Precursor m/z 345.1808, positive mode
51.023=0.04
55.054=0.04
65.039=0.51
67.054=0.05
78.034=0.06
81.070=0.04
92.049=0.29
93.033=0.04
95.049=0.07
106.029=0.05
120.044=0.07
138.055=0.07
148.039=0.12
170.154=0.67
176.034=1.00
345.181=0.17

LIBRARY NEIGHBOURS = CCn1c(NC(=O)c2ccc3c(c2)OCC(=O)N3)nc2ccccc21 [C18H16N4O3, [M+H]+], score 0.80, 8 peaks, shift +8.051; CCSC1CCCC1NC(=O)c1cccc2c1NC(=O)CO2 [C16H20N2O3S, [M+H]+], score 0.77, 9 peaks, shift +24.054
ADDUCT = [M+H]+
CANDIDATE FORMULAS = C19H24N2O4 (-0.2 ppm), C15H31F2O2PS (-4.4 ppm), C9H26Cl2N10 (+4.7 ppm); 27 CHNOPSFCl formulas within 5 ppm
FORMULA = C19H24N2O4
PRECURSOR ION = C19H25N2O4+
FRAGMENTS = 176.034 C9H6NO3+; 170.154 C10H20NO+; 148.039 C8H6NO2+; 92.049 C6H6N+; 65.039 C5H5+
SMILES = O=C1COc2cccc(C(=O)N3CCCC(C4CCOCC4)C3)c2N1
INSTRUMENT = Orbitrap ID-X, MSn scans merged into one pseudo-MS2
COLLISION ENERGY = stepped or merged NCE 20/30/40/60
